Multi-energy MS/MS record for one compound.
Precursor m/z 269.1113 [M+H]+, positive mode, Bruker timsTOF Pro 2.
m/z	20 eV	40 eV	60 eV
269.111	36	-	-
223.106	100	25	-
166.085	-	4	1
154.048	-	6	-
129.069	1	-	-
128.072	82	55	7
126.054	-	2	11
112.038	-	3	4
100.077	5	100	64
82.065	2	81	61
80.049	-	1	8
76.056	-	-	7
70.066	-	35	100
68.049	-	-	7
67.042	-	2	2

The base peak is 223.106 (C9H14F3N2O+) when the collision energy is low and 70.066 (C4H8N+) when it is high.
For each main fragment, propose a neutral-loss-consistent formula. 223.106 C9H14F3N2O+, 128.072 C6H10NO2+, 126.054 C4H7F3N+, 100.077 C5H10NO+, 82.065 C5H8N+, 70.066 C4H8N+. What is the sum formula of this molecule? C10H15F3N2O3. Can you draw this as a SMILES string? CN(CC(F)(F)F)C(=O)CN1CCCC1C(=O)O.
